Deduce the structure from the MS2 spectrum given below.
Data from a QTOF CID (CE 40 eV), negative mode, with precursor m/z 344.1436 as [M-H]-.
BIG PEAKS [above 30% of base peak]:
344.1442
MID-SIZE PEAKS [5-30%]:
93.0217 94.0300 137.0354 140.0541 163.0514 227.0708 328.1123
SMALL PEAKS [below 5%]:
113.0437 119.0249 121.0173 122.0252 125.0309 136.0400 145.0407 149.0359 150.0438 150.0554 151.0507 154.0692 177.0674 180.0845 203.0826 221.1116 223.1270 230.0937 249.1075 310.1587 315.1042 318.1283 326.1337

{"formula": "C18H23N3O2S", "smiles": "CC(C)(C)c1csc(C2CCN(C(=O)c3cccnc3O)CC2)n1"}
